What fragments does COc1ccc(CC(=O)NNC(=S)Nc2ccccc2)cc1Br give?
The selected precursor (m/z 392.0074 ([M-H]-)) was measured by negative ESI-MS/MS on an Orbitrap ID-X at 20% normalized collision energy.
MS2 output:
#Mass	int
358.0210	100
256.9938	74
117.0459	52
166.0446	19
392.0092	14
78.9188	11
298.9506	4
177.0671	3
149.0181	3
57.9755	3
